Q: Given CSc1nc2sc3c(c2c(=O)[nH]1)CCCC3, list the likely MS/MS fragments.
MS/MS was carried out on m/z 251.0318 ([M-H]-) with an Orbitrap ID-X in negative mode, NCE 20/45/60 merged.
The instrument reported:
S (above 30% of base peak) at m/z 251.031 [C11H11N2OS2-].
M (5-30%) at m/z 41.998 [CNO-] 57.975 205.043 [C10H9N2OS-] 223.000 [C9H7N2OS2-].
W (below 5%) at m/z 162.038.
